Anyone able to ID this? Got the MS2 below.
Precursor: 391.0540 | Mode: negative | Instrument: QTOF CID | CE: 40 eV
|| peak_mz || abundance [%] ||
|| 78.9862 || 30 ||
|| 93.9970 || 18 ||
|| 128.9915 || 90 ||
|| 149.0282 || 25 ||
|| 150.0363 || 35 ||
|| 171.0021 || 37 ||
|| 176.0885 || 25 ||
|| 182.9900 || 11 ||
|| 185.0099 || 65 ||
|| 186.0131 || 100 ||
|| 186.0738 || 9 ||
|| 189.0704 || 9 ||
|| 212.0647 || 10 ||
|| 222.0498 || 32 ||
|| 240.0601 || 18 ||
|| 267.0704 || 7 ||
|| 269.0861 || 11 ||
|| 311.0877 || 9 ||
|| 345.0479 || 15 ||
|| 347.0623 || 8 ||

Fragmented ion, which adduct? [M-H]-. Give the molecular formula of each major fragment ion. 345.0479 C14H15ClFN2O3S-, 240.0601 C12H12ClFNO-, 222.0498 C12H10ClFN-, 186.0131 C8H6ClFNO-, 150.0363 C8H5FNO-, 128.9915 C6H3ClF-, 93.9970 CH4NO2S-, 78.9862 CH3O2S-. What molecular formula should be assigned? C15H18ClFN2O5S. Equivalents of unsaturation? 7. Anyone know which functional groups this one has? carboxylic acid, amide, sulfonamide, benzene ring, piperidine, aryl fluoride, aryl chloride. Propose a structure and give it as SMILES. c1cc(F)c(Cl)cc1C(=O)N(CC(=O)O)C1CCN(S(C)(=O)=O)CC1.
